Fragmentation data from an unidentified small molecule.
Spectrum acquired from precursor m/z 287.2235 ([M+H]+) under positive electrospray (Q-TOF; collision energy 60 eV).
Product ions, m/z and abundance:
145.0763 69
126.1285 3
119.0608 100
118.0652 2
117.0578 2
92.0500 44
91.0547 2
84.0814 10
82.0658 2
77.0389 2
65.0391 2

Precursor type [M+H]+; M(neutral) = 287.2235 - 1.0073 = 286.2162 Da.
Formula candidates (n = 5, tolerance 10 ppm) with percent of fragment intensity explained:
C17H26N4 +1.7 ppm, 100%
C14H27FN4O -2.3 ppm, 8%
C16H31ClN2 -4.7 ppm, 7%
C17H26N4 explains the most fragment signal, so it is taken as the formula (+1.7 ppm, 7 rings plus double bonds).
Subformula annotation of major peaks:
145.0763 C9H9N2+, loss of C8H18N2
126.1285 C8H16N+, loss of C9H11N3
119.0608 C7H7N2+, loss of C10H20N2
92.0500 C6H6N+, loss of C11H21N3
84.0814 C5H10N+, loss of C12H17N3; tetrahydropyridinium (piperidine type)
Rough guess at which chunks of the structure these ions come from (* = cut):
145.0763 *Cc1cn2cccc(C)c2n1
126.1285 *C1CCN(C(C)C)CC1
119.0608 *c1cn2cccc(*)c2n1
Final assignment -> N-({8-methylimidazo[1,2-a]pyridin-2-yl}methyl)-1-(propan-2-yl)piperidin-4-amine, C17H26N4, Cc1cccn2cc(CNC3CCN(C(C)C)CC3)nc12
